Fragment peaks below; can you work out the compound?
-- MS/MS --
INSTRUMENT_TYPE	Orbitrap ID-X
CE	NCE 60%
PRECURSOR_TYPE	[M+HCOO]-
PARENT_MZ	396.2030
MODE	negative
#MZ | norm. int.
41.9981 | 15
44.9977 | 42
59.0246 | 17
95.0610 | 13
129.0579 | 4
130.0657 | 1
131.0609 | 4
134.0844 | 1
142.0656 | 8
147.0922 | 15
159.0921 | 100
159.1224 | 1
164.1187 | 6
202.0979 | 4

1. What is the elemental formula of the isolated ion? C21H26N5O3-
2. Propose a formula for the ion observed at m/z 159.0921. C10H11N2-
3. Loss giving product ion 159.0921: C11H15N3O3
4. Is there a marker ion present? 41.9981 = cyanate
5. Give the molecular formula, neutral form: C20H25N5O
6. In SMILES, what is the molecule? Cc1n[nH]c(C)c1C1CCCN1C(=O)NCCc1c[nH]c2ccccc12
